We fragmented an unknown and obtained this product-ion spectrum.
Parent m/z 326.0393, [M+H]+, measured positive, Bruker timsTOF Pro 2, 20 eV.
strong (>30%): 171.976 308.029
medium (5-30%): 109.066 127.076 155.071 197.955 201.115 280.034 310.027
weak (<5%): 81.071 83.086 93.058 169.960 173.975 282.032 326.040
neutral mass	325.0314
precursor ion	C14H17BrNO3+
fragments	308.029 C14H15BrNO2+, 280.034 C13H15BrNO+, 171.976 C6H7BrN+, 155.071 C8H11O3+, 109.066 C7H9O+
neutral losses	H2O (water) to 308.029, CH2O2 (formic acid (or H2O + CO)) to 280.034
formula	C14H16BrNO3
rdbe	7
groups	carboxylic acid; amide; benzene ring; aryl bromide
smiles	O=C(O)C1CCCCC1C(=O)Nc1ccc(Br)cc1
name	2-[(4-bromophenyl)carbamoyl]cyclohexane-1-carboxylic acid
